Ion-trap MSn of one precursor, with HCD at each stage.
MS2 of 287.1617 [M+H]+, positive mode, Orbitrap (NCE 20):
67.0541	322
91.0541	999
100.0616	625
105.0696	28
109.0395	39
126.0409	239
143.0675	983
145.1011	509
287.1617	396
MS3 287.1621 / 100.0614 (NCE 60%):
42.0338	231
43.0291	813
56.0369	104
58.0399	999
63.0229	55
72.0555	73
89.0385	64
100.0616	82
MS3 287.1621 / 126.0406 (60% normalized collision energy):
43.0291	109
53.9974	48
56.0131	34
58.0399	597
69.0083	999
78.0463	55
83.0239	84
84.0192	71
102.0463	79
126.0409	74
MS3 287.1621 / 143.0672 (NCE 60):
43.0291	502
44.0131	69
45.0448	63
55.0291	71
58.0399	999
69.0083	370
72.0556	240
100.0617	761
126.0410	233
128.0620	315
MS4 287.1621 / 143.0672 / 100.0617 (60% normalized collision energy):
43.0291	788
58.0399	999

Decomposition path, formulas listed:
C14H19N6O+, minus C12H13NO gives C2H6N5+
C14H19N6O+, minus C11H15N gives C3H4N5O+
C14H19N6O+, minus C11H12 gives C3H7N6O+, minus CHNO gives C2H6N5+
{"formula": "C14H18N6O", "smiles": "Cn1nnc(NC(=O)NCC2CC(c3ccccc3)C2)n1"}
